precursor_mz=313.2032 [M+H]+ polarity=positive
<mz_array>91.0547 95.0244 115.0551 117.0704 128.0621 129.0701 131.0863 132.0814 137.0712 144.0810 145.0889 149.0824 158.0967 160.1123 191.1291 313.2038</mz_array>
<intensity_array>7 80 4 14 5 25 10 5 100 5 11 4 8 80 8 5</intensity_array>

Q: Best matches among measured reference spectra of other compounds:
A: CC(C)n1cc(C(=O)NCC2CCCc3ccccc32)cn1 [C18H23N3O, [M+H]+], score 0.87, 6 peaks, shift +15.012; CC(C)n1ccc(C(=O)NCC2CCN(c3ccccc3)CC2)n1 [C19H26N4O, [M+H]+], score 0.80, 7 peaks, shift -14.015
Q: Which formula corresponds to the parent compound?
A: C18H24N4O
Q: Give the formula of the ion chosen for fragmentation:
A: C18H25N4O+
Q: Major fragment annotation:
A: 160.1123 C11H14N+, 137.0712 C7H9N2O+, 95.0244 C4H3N2O+
Q: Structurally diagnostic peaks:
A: 91.0547 = benzyl/tropylium
Q: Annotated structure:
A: C1C(c2ccccc2)C(NC(=O)c2cn(C(C)C)cn2)CN1C
Q: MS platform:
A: Bruker timsTOF Pro 2
Q: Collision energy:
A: 40 eV
Q: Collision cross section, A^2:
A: 182.4
